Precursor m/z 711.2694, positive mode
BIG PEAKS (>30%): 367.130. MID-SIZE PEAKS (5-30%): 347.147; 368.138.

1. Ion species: [2M+Na]+
2. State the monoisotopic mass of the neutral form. 344.1404
3. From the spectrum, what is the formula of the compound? C18H21ClN4O
4. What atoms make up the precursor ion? C36H42Cl2N8NaO2+
5. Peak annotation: 367.130 C18H21ClN4NaO+
6. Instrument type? Bruker timsTOF Pro 2
7. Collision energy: 40 eV
8. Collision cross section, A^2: 266.1
